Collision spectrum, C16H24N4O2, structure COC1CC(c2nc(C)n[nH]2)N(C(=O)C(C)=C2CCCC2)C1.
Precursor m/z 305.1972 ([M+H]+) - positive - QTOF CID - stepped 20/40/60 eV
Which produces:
strong (>30%): 95.0866 [C7H11+] 123.0814 [C8H11O+] 183.1248 [C8H15N4O+]
medium (5-30%): 84.0568 [C3H6N3+] 93.0710 [C7H9+] 134.0719 [C7H8N3+] 305.1980 [C16H25N4O2+]
weak (<5%): 67.0559 [C5H7+] 91.0550 [C7H7+] 100.0767 [C5H10NO+] 110.0721 [C5H8N3+] 151.0987 [C7H11N4+]
Collision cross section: 172.3
